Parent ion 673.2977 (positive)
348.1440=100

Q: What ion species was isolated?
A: [2M+Na]+
Q: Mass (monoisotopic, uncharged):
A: 325.1539
Q: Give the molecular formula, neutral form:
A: C17H19N5O2
Q: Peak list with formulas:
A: 348.1440 C17H19N5NaO2+
Q: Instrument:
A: Bruker timsTOF Pro 2
Q: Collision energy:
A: 20/40/60 eV combined
Q: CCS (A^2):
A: 259.2
